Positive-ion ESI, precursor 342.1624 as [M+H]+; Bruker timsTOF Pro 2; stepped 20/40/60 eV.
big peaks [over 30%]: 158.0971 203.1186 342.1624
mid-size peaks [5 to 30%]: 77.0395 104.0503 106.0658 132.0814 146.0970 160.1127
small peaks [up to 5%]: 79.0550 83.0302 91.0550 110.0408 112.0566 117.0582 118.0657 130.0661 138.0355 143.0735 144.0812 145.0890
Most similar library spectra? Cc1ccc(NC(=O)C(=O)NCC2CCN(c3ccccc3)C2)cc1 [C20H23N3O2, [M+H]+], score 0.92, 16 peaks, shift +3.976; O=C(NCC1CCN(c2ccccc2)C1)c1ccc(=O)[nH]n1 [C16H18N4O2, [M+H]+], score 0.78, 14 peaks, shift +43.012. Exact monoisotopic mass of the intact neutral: 341.1540. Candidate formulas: C18H25ClFNO2 (-1.9 ppm), C19H23N3OS (-3.1 ppm), C19H20FN3O2 (+3.4 ppm), C22H19N3O (+6.8 ppm); 44 CHNOPSFCl formulas within 10 ppm. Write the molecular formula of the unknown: C19H20FN3O2. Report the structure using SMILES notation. O=C(NCC1CCN(c2ccccc2)C1)C(=O)Nc1ccc(F)cc1.
